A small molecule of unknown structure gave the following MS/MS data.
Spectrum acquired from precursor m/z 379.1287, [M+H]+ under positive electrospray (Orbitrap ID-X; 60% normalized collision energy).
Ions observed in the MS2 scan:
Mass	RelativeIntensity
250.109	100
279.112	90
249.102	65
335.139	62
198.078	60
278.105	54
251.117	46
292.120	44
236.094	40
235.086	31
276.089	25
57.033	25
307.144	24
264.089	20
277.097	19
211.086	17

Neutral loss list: CO2 (carbon dioxide) to 335.139
What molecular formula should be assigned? C21H18N2O5
Translate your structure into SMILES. n1c2c(cc3cc(OC)ccc13)Cn1c-2cc2c(c1=O)COC(=O)C2(O)CC
Known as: 10-Methoxycamptothecin
Organisms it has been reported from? Nicotiana tabacum, Camptotheca acuminata
